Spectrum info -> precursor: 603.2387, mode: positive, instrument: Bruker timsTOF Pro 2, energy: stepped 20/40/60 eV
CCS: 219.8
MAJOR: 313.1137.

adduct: [2M+Na]+
neutral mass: 290.1242
formula: C13H17F3N2O2
